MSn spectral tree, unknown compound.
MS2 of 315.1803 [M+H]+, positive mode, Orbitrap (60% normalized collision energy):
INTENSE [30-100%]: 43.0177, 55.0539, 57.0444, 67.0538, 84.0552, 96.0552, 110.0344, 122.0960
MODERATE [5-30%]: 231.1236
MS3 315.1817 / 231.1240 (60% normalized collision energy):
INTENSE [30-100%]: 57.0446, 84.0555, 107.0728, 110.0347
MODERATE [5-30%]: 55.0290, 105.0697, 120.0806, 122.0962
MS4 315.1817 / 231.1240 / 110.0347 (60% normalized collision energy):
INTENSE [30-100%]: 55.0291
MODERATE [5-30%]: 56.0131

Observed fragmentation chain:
C17H23N4O2+, minus C5H8O gives C12H15N4O+, minus C8H11N gives C4H4N3O+
{"formula": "C17H22N4O2", "smiles": "C(=O)(Nc1ccc(C)c(C)c1)Nc1cnn(C2CCOCC2)c1"}
